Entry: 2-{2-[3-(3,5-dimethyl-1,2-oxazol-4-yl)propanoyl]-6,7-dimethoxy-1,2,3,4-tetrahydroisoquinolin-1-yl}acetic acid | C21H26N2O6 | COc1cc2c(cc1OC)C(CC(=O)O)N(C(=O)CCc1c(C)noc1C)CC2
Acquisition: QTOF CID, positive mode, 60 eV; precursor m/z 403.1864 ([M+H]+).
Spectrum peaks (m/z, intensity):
M/Z;Relative intensity
68.0503;7
110.0608;13
128.0626;9
131.0744;16
145.0651;14
146.0661;7
148.0765;25
158.0729;11
159.0738;15
160.0858;27
161.0601;7
165.0915;9
174.0672;16
175.0753;9
176.0732;50
177.0789;39
189.0914;8
191.1064;7
192.1025;100
Ion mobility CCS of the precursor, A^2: 195.0
